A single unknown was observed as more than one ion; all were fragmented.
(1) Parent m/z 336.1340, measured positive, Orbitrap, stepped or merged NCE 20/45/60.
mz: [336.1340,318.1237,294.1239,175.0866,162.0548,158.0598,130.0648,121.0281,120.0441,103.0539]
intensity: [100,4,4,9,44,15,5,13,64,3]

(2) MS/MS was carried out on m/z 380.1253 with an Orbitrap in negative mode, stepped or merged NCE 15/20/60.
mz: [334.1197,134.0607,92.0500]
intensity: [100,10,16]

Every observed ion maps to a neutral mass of 335.1267 from 336.1340 as [M+H]+, 335.1271 from 380.1253 as [M+HCOO]-.
Formula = C19H17N3O3
Fragments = from the [M+H]+ precursor, 175.0866 C10H11N2O+; 162.0548 C9H8NO2+; 158.0598 C10H8NO+; 130.0648 C9H8N+; 120.0441 C7H6NO+
Smiles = CC(=O)Nc1ccc(C(=O)NCc2cncc(-c3ccco3)c2)cc1
